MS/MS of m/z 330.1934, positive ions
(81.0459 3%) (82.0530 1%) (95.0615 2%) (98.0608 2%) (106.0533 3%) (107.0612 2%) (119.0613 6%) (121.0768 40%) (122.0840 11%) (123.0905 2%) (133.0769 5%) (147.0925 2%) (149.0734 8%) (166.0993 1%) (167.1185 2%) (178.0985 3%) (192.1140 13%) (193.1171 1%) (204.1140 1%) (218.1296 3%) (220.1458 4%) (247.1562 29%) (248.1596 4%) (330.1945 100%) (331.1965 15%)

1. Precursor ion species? [M+H]+
2. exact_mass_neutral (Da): 329.1852
3. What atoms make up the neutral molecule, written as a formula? C17H23N5O2
4. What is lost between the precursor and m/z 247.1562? C4H5NO
5. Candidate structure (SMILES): Cc1cc(CN2CCN(C(=O)C3CCCc4nccn43)CC2)no1
6. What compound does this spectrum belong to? 1-{5H,6H,7H,8H-imidazo[1,2-a]pyridine-5-carbonyl}-4-[(5-methyl-1,2-oxazol-3-yl)methyl]piperazine
7. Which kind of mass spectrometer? Bruker timsTOF Pro 2
8. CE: stepped 20/40/60 eV
9. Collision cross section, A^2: 181.9
